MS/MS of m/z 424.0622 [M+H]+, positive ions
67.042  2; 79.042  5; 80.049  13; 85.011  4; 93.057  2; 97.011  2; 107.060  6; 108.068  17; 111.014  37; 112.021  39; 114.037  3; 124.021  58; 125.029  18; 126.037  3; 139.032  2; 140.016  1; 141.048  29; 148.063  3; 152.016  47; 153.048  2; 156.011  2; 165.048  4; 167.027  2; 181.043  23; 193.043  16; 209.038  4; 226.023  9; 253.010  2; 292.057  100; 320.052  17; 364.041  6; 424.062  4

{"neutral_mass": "423.0559", "formula": "C17H17N3O6S2", "class": "Amino acids, peptides, and analogues", "groups": "carboxylic acid, ester, amide, lactam, thioether, pyridine", "name": "cephapirin", "smiles": "CC(=O)OCC1=C(C(=O)O)N2C(=O)C(NC(=O)CSc3ccncc3)C2SC1", "instrument": "Orbitrap ID-X", "collision_energy": "stepped or merged NCE 15/20/60"}
